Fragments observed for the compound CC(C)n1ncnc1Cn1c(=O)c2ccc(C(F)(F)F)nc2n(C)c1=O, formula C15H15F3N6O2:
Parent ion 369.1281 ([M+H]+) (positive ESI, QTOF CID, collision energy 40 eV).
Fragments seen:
strong (over 30%)	246.0494 [C9H7F3N3O2+], 327.0821 [C12H10F3N6O2+]
medium (5 to 30%)	82.0410, 203.0436, 228.0388 [C9H5F3N3O+]
weak (up to 5%)	202.0596 [C8H7F3N3+], 258.0491 [C10H7F3N3O2+]
CCS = 179.6
